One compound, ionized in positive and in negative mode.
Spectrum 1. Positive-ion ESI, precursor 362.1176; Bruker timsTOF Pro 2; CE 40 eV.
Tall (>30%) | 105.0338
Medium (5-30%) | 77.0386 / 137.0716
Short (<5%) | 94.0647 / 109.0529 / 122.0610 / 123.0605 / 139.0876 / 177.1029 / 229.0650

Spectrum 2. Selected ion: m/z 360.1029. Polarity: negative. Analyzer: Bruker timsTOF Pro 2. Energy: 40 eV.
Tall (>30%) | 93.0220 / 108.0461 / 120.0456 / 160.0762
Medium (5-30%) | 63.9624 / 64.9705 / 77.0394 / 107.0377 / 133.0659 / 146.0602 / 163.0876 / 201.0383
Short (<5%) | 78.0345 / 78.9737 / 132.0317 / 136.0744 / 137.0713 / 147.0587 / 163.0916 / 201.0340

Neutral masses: 361.1103 from 362.1176 as [M+H]+, 361.1102 from 360.1029 as [M-H]-.
Q: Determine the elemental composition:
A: C17H19N3O4S
Q: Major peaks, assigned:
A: from the [M+H]+ precursor, 137.0716 C7H9N2O+, 105.0338 C7H5O+, 77.0386 C6H5+
Q: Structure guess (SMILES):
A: COc1cc(CNS(=O)(=O)C2CN(C(=O)c3ccccc3)C2)ccn1
